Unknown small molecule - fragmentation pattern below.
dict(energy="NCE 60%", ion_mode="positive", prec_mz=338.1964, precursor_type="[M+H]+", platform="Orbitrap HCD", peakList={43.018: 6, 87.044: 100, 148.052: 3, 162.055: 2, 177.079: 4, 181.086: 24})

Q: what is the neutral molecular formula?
C18H27NO5
Which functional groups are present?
methoxy, secondary amine, benzene ring, piperidine
Structure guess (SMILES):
COc1cc(C2NCCC3(OCCO3)C2(C)C)cc(OC)c1OC
